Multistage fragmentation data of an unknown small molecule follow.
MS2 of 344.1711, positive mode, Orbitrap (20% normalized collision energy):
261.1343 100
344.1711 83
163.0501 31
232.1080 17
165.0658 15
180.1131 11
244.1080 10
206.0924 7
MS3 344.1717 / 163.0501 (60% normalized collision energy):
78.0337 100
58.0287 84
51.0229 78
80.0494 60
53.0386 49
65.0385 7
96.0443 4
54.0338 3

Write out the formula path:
C17H22N5O3+, minus C9H15N3O gives C8H7N2O2+
adduct: [M+H]+
formula: C17H21N5O3
smiles: CNC(=O)c1ccc(C(=O)N2CCN(Cc3cc(C)no3)CC2)cn1
